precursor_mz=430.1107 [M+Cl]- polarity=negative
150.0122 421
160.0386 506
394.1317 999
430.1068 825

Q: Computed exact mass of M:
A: 395.1416
Q: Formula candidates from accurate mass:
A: C20H21N5O2S (-0.8 ppm), C15H21F4N5OS (+2.5 ppm), C17H28ClFNO4P (-3.9 ppm); 60 CHNOPSFCl formulas within 5 ppm
Q: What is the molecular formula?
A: C20H21N5O2S
Q: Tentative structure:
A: C1CC(NC(=O)CNC(=O)c2ccccc2)CCN1c1nc2cccnc2s1
Q: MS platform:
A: Orbitrap ID-X
Q: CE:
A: NCE 15/20/60 merged
